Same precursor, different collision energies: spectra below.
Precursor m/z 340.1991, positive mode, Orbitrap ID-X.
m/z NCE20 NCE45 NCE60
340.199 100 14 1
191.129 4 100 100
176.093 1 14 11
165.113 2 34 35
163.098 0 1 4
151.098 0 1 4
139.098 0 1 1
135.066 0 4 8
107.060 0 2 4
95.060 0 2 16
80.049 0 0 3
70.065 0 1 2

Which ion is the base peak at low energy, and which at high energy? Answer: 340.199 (C16H22N9+) and 191.129 (C10H15N4+), respectively.
- Adduct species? [M+H]+
- What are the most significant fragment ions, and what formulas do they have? 191.129 C10H15N4+; 176.093 C8H10N5+; 165.113 C8H13N4+
- Suggest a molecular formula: C16H21N9
- Structure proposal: Cc1nnc2ccc(N3CCN(c4cc(N(C)C)ncn4)CC3)nn12
